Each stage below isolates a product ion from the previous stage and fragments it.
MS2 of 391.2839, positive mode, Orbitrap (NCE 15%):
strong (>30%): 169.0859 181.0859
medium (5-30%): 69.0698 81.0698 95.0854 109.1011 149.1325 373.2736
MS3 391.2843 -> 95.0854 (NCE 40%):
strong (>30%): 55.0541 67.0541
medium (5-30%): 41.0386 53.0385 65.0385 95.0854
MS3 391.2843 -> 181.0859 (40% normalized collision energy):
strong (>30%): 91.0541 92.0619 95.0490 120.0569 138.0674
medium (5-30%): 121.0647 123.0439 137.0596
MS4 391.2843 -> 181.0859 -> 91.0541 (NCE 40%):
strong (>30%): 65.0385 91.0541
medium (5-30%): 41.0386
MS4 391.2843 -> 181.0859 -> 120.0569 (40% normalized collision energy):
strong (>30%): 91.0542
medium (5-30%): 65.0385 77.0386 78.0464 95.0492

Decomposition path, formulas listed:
C24H39O4+ -(C17H28O4)-> C7H11+
C24H39O4+ -(C14H26O)-> C10H13O3+ -(C3H6O3)-> C7H7+
C24H39O4+ -(C14H26O)-> C10H13O3+ -(C2H5O2)-> C8H8O+
Adduct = [M+H]+
Formula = C24H38O4
Np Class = Terpenoids > Meroterpenoids
Smiles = COC1=C(OC)C(O)C(CC=C(C)CCC=C(C)CCC=C(C)C)C(C)C1=O
Name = antroquinonol
